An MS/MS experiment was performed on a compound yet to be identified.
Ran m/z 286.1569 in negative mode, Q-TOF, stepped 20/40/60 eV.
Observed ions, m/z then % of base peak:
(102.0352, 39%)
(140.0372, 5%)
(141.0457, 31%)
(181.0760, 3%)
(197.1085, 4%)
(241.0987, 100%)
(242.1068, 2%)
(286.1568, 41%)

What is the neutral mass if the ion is [M-H]-? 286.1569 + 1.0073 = 287.1642 Da.
Only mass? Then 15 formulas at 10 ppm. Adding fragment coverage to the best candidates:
C9H21N9S +0.4 ppm, 77%
C11H24F3N3S -0.4 ppm, 55%
C7H23FN7O2P +2.4 ppm, 75%
C16H21N3O2 +2.8 ppm, 96%
C11H22ClN7 +5.8 ppm, 55%
For C16H21N3O2, m/z 197.1085 corresponds to C13H13N2-; C9H21N9S offers no such fragment.
The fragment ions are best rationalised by C16H21N3O2 (delta +2.8 ppm, RDBE 8).
Consistent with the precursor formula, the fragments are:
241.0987 C14H13N2O2-, loss of dimethylamine or ethylamine (C2H7N)
197.1085 C13H13N2-, loss of C3H7NO2
141.0457 C9H5N2-, loss of C7H15NO2
140.0372 C9H4N2-, loss of C7H16NO2
102.0352 C7H4N-, loss of C9H16N2O2
Taken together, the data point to CC(C)CC(NC(=O)c1ccc(C#N)cc1)C(=O)N(C)C (C16H21N3O2).
